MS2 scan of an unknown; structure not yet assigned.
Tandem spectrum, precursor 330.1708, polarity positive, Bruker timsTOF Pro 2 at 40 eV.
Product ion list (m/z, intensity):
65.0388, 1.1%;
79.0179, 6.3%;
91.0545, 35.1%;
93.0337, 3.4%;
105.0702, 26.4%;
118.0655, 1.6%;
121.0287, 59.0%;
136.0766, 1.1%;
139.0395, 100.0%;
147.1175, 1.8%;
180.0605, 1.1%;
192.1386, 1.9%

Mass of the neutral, [M+H]+ basis: 330.1708 - 1.0073 = 329.1635 Da
Mass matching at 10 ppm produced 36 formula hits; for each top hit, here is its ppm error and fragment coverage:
C12H23N7O2S +0.4 ppm, 100%
C16H24FNO5 -1.0 ppm, 100%
C19H23NO4 +2.5 ppm, 100%
C17H20FN5O -5.1 ppm, 100%
Result: C19H23NO4 (+2.5 ppm, RDBE 9). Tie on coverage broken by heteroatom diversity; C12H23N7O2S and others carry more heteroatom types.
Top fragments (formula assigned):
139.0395 C7H7O3+, loss of C12H17NO
121.0287 C7H5O2+, loss of C12H19NO2
93.0337 C6H5O+, loss of C13H19NO3
91.0545 C7H7+, loss of C12H17NO4; benzyl/tropylium
79.0179 C5H3O+, loss of C14H21NO3
Annotation: CCC(C)C(C(=O)NCc1cc(C(=O)O)c(C)o1)c1ccccc1, C19H23NO4
